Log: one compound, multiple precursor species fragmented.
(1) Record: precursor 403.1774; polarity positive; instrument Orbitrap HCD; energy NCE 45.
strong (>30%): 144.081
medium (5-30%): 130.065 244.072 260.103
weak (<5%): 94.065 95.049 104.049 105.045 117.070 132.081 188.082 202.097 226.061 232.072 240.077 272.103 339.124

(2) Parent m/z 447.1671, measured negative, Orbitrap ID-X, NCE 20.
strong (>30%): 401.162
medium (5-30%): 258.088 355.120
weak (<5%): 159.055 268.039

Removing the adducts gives 402.1701 from 403.1774 as [M+H]+; 402.1689 from 447.1671 as [M+HCOO]-.
formula: C23H22N4O3
fragments: from the [M+H]+ precursor, 260.103 C13H14N3O3+, 244.072 C12H10N3O3+, 232.072 C11H10N3O3+, 144.081 C10H10N+, 130.065 C9H8N+
smiles: CCOC(=O)c1nn(-c2ccccc2)c(=O)cc1NCCc1c[nH]c2ccccc12
